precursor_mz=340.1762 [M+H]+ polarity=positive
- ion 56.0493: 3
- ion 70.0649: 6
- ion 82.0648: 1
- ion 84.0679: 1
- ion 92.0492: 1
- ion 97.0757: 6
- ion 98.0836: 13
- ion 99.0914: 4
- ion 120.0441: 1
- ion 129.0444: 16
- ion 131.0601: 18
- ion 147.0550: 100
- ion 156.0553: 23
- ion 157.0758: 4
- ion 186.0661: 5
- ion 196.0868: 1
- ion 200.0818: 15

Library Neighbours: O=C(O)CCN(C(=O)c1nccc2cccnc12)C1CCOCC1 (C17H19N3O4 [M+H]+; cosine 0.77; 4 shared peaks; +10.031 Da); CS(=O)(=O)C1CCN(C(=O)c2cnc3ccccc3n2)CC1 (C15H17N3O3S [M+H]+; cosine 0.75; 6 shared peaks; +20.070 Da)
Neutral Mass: 339.1695
Candidate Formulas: C15H25ClF3N3 (0.0 ppm), C18H21N5O2 (-1.8 ppm), C12H26ClN5O4 (+4.7 ppm); 17 CHNOPSFCl formulas within 5 ppm
Formula: C18H21N5O2
Rdbe: 11
Smiles: C(C(=O)NCC=C)N1CCN(C(=O)c2nccc3cccnc23)CC1
Instrument: Orbitrap ID-X
Collision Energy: NCE 60
